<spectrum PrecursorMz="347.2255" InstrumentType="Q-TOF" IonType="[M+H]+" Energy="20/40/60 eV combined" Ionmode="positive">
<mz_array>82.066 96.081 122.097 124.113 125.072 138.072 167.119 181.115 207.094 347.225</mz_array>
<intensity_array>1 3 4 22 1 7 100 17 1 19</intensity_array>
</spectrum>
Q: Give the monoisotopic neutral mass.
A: 346.2169
Q: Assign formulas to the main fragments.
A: 181.115 C10H14FN2+; 167.119 C9H15N2O+; 124.113 C8H14N+
Q: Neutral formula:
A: C19H27FN4O
Q: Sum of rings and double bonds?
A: 8
Q: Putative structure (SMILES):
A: O=C(NC1CCN(C2CC2)CC1)N1CCN(c2ccccc2F)CC1
